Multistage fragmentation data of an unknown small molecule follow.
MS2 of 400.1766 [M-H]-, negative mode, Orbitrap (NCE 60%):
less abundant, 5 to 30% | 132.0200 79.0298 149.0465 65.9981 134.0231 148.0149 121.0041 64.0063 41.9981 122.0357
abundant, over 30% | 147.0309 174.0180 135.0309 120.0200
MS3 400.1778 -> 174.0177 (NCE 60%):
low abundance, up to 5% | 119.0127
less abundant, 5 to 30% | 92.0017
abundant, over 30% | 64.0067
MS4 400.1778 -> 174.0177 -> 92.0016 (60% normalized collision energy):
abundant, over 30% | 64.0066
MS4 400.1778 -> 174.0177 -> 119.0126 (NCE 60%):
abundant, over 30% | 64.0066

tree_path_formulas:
C23H22N5O2- -(C16H20N)-> C7H2N4O2- -(C2HNO)-> C5HN3O-
1. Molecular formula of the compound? C23H23N5O2
2. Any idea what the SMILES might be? O=C(Cn1ncc2c(=O)[nH]cnc21)NC(CCCc1ccccc1)c1ccccc1
